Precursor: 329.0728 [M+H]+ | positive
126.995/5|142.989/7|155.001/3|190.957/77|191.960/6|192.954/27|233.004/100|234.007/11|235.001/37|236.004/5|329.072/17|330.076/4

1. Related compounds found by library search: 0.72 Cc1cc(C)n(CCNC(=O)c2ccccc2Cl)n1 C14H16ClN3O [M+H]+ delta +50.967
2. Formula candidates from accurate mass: C8H12F3N6O3P (-1.6 ppm), C14H17ClN2O3S (+2.1 ppm), C9H12ClF3N6O2 (-2.2 ppm), C17H13ClF4 (+4.1 ppm), C9H14F6N2O2S (-7.6 ppm); 94 CHNOPSFCl formulas within 10 ppm
3. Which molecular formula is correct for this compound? C14H17ClN2O3S
4. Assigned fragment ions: 233.004 C9H10ClO3S+, 190.957 C6H4ClO3S+, 126.995 C6H4ClO+
5. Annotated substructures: benzene ring, pyrazole, aryl chloride
6. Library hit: 1-(4-chloro-3-propoxybenzenesulfonyl)-3,5-dimethyl-1H-pyrazole
7. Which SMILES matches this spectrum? CCCOc1cc(S(=O)(=O)n2nc(C)cc2C)ccc1Cl
8. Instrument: Bruker timsTOF Pro 2
9. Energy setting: 20 eV
10. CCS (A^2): 174.8
